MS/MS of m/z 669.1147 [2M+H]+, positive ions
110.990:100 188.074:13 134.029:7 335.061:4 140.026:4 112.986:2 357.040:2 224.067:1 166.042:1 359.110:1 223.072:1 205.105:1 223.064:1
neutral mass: 334.0543
formula: C16H15ClN2O2S
smiles: CN(C(=O)c1ccsc1)C1CCN(c2ccccc2Cl)C1=O
instrument: Bruker timsTOF Pro 2
collision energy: 60 eV
ccs: 238.4
